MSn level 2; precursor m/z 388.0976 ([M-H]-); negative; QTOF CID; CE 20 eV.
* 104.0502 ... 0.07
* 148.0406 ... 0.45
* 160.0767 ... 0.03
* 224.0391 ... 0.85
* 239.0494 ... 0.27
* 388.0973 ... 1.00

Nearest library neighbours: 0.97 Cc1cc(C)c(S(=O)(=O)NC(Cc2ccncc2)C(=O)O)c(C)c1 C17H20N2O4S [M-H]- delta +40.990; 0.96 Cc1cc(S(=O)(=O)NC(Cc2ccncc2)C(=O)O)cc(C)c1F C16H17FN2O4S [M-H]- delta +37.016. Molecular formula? C18H19N3O5S. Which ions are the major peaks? 239.0494 C10H11N2O3S-; 224.0391 C10H10NO3S-; 148.0406 C8H6NO2-. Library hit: 2-[4-(2-oxopyrrolidin-1-yl)benzenesulfonamido]-3-(pyridin-4-yl)propanoic acid. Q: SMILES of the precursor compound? O=C(O)C(Cc1ccncc1)NS(=O)(=O)c1ccc(N2CCCC2=O)cc1.
